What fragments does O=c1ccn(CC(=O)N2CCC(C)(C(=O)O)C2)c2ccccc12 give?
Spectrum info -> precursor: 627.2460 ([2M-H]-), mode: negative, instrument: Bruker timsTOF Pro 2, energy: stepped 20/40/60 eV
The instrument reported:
mass	Relative	ion
128.071	8	C6H10NO2-
158.061	14	C10H8NO-
184.041	7	C11H6NO2-
269.129	13	C16H17N2O2-
283.109	2	C16H15N2O3-
313.120	100	C17H17N2O4-
